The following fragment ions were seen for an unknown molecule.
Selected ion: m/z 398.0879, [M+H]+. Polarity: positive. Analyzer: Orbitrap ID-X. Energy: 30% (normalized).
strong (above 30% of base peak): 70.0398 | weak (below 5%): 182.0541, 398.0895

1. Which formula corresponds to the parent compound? C18H15ClF3N3O2
2. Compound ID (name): Mefentrifluconazole
3. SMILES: CC(O)(Cn1cncn1)c1ccc(Oc2ccc(Cl)cc2)cc1C(F)(F)F
